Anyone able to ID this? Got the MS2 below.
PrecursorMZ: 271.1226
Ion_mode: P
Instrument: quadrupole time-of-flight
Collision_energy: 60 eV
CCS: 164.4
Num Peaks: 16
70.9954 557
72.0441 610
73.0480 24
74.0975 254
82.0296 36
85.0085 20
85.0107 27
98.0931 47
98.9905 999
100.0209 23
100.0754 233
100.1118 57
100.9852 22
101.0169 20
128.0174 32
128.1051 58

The [M+H]+ assignment implies a neutral mass of 271.1226 - 1.0073 = 270.1153 Da.
Formula: C11H18N4O2S, +1.0 ppm, RDBE 5 (one of 23 candidates at 10 ppm).
Interpretation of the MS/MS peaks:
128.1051 C7H14NO+, loss of C4H5N3OS
100.1118 C6H14N+, loss of C5H5N3O2S
100.0754 C5H10NO+, loss of C6H9N3OS
74.0975 C4H12N+, loss of C7H7N3O2S
72.0441 C3H6NO+, loss of C8H13N3OS
Annotation: Cc1nnsc1C(=O)NCCC(=O)N(CC)CC, C11H18N4O2S
